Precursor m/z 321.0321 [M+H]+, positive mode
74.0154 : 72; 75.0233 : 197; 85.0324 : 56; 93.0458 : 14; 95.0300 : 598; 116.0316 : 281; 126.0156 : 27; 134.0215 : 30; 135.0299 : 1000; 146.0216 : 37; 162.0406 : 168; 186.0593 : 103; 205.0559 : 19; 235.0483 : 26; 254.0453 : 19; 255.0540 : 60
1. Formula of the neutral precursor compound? C12H8F4N2O2S
2. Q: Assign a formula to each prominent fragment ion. 146.0216 C6H3F3N+; 75.0233 C6H3+; 74.0154 C6H2+
3. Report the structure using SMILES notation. O=S(=O)(Nc1cc(C(F)(F)F)ccn1)c1cccc(F)c1
4. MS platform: Bruker timsTOF Pro 2
5. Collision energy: 60 eV
6. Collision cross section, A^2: 163.7
